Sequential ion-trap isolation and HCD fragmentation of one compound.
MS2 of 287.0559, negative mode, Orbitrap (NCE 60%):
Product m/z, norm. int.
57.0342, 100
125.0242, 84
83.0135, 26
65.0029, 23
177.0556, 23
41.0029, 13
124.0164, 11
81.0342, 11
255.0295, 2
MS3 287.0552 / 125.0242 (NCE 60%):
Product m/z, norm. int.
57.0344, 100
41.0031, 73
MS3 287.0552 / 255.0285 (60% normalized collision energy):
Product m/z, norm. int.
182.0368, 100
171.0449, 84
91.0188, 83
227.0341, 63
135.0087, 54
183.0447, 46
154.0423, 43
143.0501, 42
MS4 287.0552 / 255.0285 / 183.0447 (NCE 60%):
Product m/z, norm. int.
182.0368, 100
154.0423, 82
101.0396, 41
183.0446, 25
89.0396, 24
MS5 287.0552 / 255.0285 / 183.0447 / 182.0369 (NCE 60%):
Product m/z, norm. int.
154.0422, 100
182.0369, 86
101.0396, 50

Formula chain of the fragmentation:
C15H11O6-, minus C9H6O3 gives C6H5O3-
C15H11O6-, minus CH4O gives C14H7O5-
ADDUCT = [M-H]-
FORMULA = C15H12O6
CLASS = Phenylpropanoids and polyketides > Aurone flavonoids > Auronols
SMILES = O=C1c2c(O)cc(O)cc2OC1(O)Cc1ccc(O)cc1
NAME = Maesopsin
MAIN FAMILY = Rhamnaceae
